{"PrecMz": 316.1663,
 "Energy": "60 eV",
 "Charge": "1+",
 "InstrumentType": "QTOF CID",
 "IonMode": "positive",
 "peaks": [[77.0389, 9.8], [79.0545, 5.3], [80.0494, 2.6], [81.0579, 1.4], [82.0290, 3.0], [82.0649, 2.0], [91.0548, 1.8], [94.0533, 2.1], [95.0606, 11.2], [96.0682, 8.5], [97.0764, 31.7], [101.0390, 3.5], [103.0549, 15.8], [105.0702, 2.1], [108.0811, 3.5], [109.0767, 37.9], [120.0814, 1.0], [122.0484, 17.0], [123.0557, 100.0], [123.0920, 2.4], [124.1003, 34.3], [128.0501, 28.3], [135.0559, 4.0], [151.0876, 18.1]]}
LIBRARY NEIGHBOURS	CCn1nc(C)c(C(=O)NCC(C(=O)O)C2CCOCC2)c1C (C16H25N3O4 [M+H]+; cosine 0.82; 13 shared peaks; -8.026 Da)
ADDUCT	[M+H]+
CANDIDATE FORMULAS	C17H21N3O3 (+2.3 ppm), C15H18FN7 (-5.5 ppm), C9H26ClN7OS (-5.7 ppm); 34 CHNOPSFCl formulas within 10 ppm
FORMULA	C17H21N3O3
PRECURSOR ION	C17H22N3O3+
SMILES	CCn1nc(C)c(C(=O)NCC(C(=O)O)c2ccccc2)c1C
